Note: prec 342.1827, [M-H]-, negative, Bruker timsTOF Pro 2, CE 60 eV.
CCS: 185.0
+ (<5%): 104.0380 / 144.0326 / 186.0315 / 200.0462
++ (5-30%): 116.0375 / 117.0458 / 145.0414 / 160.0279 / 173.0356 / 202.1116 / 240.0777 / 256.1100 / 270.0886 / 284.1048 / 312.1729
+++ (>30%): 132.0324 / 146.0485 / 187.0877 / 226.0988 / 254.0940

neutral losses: CH2O (formaldehyde) to 312.1729
formula: C19H25N3O3
groups: amide; benzene ring; pyrrolidine; imidazole
smiles: CC(C)(C)Cn1c(=O)[nH]c2cccc(C(=O)N3CCC4(COC4)C3)c21
